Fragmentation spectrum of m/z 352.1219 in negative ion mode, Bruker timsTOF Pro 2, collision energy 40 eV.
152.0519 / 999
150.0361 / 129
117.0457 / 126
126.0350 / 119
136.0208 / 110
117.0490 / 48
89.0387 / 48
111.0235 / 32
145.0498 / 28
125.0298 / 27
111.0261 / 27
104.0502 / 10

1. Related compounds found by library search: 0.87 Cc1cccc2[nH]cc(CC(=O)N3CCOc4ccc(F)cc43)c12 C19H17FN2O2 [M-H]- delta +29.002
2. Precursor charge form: [M-H]-
3. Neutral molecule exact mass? 353.1288
4. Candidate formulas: C18H16FN5O2 (+1.1 ppm), C11H24N5O4PS (+1.5 ppm), C15H20ClF4N3 (+2.8 ppm), C13H23NO10 (-8.6 ppm); 69 CHNOPSFCl formulas within 10 ppm
5. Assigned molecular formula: C18H16FN5O2
6. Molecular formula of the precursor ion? C18H15FN5O2-
7. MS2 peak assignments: 152.0519 C8H7FNO-, 150.0361 C8H5FNO-, 136.0208 C7H3FNO-, 89.0387 C7H5-
8. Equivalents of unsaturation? 13
9. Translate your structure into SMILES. CC(C(=O)N1CCOc2cc(F)ccc21)n1nnc(-c2ccccc2)n1
